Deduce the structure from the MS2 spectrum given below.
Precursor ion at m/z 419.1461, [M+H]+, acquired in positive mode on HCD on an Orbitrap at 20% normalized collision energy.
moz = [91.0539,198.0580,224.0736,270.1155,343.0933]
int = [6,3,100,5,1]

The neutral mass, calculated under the [M+H]+ assumption, is 419.1461 - 1.0073 = 418.1388 Da.
5 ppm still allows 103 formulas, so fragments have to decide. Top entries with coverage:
C19H20F2N6OS +0.2 ppm, 100%
C21H26N2O3S2 +0.8 ppm, 100%
C13H22N8O6S +1.2 ppm, 100%
Tie-break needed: C21H26N2O3S2 = C13H22N8O6S on fragment coverage. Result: C21H26N2O3S2 (+0.8 ppm, RDBE 10).
Sub-formulas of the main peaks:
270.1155 C13H20NO3S+, loss of C8H7NS
224.0736 C11H14NO2S+, loss of C10H13NOS
198.0580 C9H12NO2S+, loss of C12H15NOS
91.0539 C7H7+, loss of C14H20N2O3S2; benzyl/tropylium
Candidate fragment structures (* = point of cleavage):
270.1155 *Nc1sc2c(c1C(=O)OCC)CC(C)(CC)OC2
224.0736 *Nc1sc2c(c1C(*)=O)CC(C)(CC)OC2
91.0539 *Cc1ccccc1
Confirmed: c12c(sc(NC(=S)NCc3ccccc3)c1C(=O)OCC)COC(C)(CC)C2 (C21H26N2O3S2).
